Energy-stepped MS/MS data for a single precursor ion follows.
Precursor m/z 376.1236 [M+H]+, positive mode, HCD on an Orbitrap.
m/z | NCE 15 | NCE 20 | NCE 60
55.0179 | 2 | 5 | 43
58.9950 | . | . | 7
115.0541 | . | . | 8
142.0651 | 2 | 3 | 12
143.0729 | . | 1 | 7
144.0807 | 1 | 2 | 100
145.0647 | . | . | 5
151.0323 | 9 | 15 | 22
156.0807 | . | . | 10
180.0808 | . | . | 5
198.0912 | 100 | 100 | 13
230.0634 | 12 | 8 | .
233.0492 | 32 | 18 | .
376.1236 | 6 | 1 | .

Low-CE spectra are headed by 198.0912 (C13H12NO+); high-CE spectra are headed by 144.0807 (C10H10N+).
Neutral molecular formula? C20H17N5OS. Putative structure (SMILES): O=C(CCSc1nnnn1-c1ccccc1)Nc1cccc2ccccc12.
